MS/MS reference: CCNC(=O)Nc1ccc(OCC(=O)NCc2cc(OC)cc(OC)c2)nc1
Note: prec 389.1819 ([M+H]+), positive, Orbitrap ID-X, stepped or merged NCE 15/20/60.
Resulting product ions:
91.0538[2]  95.0599[6]  96.0439[14]  109.0392[3]  121.0392[6]  121.0643[3]  123.0548[31]  149.0341[7]  151.0750[11]  164.0814[6]  177.0294[6]  194.0924[4]  222.0873[100]
